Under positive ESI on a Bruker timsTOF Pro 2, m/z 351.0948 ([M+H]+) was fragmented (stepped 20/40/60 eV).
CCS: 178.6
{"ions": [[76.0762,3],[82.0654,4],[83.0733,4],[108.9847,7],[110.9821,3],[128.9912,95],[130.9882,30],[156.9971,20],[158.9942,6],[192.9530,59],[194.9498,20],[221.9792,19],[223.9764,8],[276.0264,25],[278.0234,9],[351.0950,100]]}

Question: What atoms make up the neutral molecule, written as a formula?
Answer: C14H20ClFN2O3S
Question: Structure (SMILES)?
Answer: CN(CCO)C1CCN(S(=O)(=O)c2ccc(F)c(Cl)c2)CC1
